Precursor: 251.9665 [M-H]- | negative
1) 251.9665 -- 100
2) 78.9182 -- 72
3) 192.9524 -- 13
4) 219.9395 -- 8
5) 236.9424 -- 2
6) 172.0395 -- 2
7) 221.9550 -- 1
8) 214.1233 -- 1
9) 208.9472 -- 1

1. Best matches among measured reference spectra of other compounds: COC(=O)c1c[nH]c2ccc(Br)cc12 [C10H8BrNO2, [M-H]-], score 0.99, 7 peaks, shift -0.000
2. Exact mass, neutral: 252.9738
3. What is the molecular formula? C10H8BrNO2
4. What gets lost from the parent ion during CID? CH4O (methanol) to 219.9395
5. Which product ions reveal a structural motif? 78.9182 = bromide
6. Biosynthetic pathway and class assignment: Alkaloids > Tryptophan alkaloids
7. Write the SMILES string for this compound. COC(=O)c1c[nH]c2cc(Br)ccc12
8. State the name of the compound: Methyl 6-bromo-1H-indole-3-carboxylate
9. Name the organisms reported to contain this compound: Iotrochota purpurea
10. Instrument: Orbitrap ID-X
11. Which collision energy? NCE 20/45/60 merged
